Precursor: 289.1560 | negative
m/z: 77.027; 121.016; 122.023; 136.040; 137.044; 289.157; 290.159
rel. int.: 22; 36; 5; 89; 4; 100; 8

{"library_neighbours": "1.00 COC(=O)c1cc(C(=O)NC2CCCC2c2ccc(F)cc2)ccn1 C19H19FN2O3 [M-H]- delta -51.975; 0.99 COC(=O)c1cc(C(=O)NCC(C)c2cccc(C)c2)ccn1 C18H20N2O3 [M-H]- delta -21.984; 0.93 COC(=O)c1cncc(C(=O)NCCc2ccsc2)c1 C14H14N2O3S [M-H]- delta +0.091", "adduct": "[M-H]-", "candidate_formulas": "C16H22N2O3 (+0.8 ppm), C11H23ClN6O (+3.8 ppm), C11H22F4N2O2 (+5.3 ppm), C15H27ClO3 (-5.5 ppm), C14H21F3N2O (+9.2 ppm); 14 CHNOPSFCl formulas within 10 ppm", "formula": "C16H22N2O3", "precursor_ion": "C16H21N2O3-", "rdbe": "7", "smiles": "COC(=O)c1cncc(C(=O)NCC2C(C)(C)C2(C)C)c1", "instrument": "Bruker timsTOF Pro 2", "collision_energy": "20/40/60 eV combined", "ccs": "179.5"}
